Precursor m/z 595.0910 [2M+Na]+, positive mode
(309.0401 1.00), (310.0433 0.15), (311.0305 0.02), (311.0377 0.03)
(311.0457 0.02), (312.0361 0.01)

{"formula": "C12H14O6S", "instrument": "Bruker timsTOF Pro 2", "collision_energy": "40 eV", "ccs": "240.6"}
